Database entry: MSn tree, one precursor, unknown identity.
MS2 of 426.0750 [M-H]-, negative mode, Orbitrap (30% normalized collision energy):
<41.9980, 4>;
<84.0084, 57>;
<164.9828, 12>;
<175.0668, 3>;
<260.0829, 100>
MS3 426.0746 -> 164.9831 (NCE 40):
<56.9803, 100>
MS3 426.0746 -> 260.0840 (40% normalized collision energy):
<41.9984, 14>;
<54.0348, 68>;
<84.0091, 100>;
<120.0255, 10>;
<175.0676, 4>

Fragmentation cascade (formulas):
C21H17FN3O2S2- -(C13H12FN3O2)-> C8H5S2-
C21H17FN3O2S2- -(C8H6S2)-> C13H11FN3O2-
1. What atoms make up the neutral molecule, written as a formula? C21H18FN3O2S2
2. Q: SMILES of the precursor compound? Cn1nc(-c2ccc(F)cc2)cc1C(=O)NCC(O)c1ccc(-c2cccs2)s1
3. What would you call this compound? N-(2-{[2,2'-bithiophene]-5-yl}-2-hydroxyethyl)-3-(4-fluorophenyl)-1-methyl-1H-pyrazole-5-carboxamide
